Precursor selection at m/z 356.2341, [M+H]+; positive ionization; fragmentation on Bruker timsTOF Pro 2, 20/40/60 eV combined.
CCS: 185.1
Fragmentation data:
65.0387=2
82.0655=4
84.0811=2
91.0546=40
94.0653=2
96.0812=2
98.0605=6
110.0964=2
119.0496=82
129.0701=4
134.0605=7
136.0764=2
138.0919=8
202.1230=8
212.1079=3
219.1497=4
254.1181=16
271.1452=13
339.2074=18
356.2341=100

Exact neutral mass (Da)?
355.2260
Deduce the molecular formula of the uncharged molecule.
C21H29N3O2
Rings/DBs:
9
What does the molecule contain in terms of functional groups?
amide; lactam; secondary amine; benzene ring; piperidine
Annotated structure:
O=C1CCC(NCc2cccc(C(=O)N3CCCCC3)c2)C2(CCC2)N1
Identify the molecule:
9-({[3-(piperidine-1-carbonyl)phenyl]methyl}amino)-5-azaspiro[3.5]nonan-6-one
